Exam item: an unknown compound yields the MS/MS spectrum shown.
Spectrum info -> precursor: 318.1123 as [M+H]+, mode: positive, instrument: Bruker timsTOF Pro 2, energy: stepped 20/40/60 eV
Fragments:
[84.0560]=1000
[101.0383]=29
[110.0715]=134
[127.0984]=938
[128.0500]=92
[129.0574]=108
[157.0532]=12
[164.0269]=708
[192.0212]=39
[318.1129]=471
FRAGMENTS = 192.0212 C10H7ClNO+, 164.0269 C9H7ClN+, 129.0574 C9H7N+, 128.0500 C9H6N+, 127.0984 C5H11N4+, 110.0715 C5H8N3+, 84.0560 C3H6N3+
FORMULA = C15H16ClN5O
RDBE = 10
GROUPS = amide, benzene ring, indole, aryl chloride
SMILES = CC(NC(=O)Cc1c[nH]c2cc(Cl)ccc12)c1nncn1C
NAME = 2-(6-chloro-1H-indol-3-yl)-N-[1-(4-methyl-4H-1,2,4-triazol-3-yl)ethyl]acetamide
